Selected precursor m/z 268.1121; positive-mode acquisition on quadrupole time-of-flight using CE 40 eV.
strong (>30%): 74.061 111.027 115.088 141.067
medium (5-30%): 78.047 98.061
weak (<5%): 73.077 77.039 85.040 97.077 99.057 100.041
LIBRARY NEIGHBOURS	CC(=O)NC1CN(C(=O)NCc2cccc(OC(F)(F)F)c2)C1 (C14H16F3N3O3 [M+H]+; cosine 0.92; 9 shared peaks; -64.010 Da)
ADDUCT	[M+H]+
CANDIDATE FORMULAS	C12H17N3O2S (+2.5 ppm), C9H15F6NO (-3.6 ppm), C9H16ClF2N5 (-5.3 ppm), C8H17N3O7 (-6.8 ppm), C14H15F2NO2 (-8.5 ppm); 19 CHNOPSFCl formulas within 10 ppm
FORMULA	C12H17N3O2S
FRAGMENTS	141.067 C6H9N2O2+; 115.088 C5H11N2O+; 111.027 C6H7S+; 98.061 C5H8NO+; 74.061 C3H8NO+
GROUPS	amide; urea; thiophene
SMILES	C(Cc1ccsc1)NC(=O)N1CC(NC(C)=O)C1
